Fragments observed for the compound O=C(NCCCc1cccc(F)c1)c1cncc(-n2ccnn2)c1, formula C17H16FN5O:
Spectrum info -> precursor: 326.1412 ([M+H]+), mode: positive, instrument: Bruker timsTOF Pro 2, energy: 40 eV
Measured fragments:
abundant [over 30%]: 79.0422; 109.0452 [C7H6F+]; 117.0451 [C7H5N2+]; 145.0408 [C8H5N2O+]; 147.0561 [C8H7N2O+]; 187.0797; 201.0953; 214.1031; 257.1087 [C15H14FN2O+]
less abundant [5 to 30%]: 90.0342 [C6H4N+]; 119.0604 [C7H7N2+]; 122.0480; 135.0584; 173.0638; 186.0714; 200.0873
Collision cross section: 176.7
